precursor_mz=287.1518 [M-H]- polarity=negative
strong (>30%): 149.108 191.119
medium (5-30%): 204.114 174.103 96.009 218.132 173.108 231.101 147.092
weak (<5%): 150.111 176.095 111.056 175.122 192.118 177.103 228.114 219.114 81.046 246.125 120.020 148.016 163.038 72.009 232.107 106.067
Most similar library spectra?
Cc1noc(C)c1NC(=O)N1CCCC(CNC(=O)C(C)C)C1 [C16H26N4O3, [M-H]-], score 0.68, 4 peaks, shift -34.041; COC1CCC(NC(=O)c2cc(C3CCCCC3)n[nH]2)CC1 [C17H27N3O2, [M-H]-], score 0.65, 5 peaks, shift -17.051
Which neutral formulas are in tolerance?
C7H22ClFN8O (+0.6 ppm), C15H20N4O2 (+1.6 ppm), C10H21ClN8 (+4.5 ppm), C9H22F2N4O4 (-6.4 ppm); 14 CHNOPSFCl formulas within 10 ppm
Formula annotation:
C15H20N4O2
Main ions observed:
231.101 C12H13N3O2-; 204.114 C11H14N3O-; 191.119 C11H15N2O-; 174.103 C10H12N3-; 149.108 C9H13N2-
What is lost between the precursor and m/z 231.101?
C3H6N
Deduced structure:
Cc1cc(CNC(=O)c2cc(C3CCCCC3)n[nH]2)on1
What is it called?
3-cyclohexyl-N-[(3-methyl-1,2-oxazol-5-yl)methyl]-1H-pyrazole-5-carboxamide
Instrument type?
Bruker timsTOF Pro 2
CE:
40 eV
Collision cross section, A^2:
179.5
